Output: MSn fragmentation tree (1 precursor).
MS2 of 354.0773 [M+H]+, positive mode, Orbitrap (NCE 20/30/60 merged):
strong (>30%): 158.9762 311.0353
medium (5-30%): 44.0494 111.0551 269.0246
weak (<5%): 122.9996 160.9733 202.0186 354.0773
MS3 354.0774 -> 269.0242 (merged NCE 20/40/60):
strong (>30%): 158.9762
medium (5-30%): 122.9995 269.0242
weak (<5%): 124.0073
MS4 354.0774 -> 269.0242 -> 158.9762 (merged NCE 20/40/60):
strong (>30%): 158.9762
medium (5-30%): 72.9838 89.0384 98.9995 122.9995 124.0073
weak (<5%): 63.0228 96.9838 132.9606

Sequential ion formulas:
C16H18Cl2N3O2+ -(C4H7NO)-> C12H11Cl2N2O+ -(C5H6N2O)-> C7H5Cl2+
Question: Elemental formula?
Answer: C16H17Cl2N3O2
Question: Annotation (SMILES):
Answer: CC(N)CC(=O)Nc1ccc(=O)n(Cc2ccc(Cl)c(Cl)c2)c1
